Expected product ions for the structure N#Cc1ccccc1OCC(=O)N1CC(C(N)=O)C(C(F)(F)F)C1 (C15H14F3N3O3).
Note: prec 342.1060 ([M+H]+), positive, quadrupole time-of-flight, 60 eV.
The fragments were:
high (>30%)	77.039 102.034 [C7H4N+] 104.050 [C7H6N+] 130.043 138.053 [C5H7F3N+]
mid (5-30%)	75.024 83.030 132.044 [C8H6NO+]
